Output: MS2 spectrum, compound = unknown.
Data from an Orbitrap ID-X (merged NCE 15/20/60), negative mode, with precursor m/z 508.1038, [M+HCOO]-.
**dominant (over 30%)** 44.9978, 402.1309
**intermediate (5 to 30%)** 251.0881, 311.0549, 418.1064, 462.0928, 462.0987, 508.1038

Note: [M+HCOO]- assumed; M = 508.1038 - 44.9982 = 463.1056 Da.
The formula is C24H19BFNO5S (-1.1 ppm, RDBE 16).
Consistent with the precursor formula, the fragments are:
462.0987 C24H18BFNO5S-, loss of formic acid from the adduct (CH2O2)
402.1309 C23H18BFNO4-, loss of C2H2O3S
251.0881 C15H12BO3-, loss of C10H8FNO4S
Give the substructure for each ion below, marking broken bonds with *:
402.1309 *C(=Cc1ccc(OCc2cccc(B(O)O)c2)cc1)C(=O)N(*)Cc1ccc(F)cc1
251.0881 *C(*)=Cc1ccc(OCc2cccc(B(O)O)c2)cc1
Everything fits O=C1SC(=Cc2ccc(OCc3cccc(B(O)O)c3)cc2)C(=O)N1Cc1ccc(F)cc1, a C24H19BFNO5S molecule.
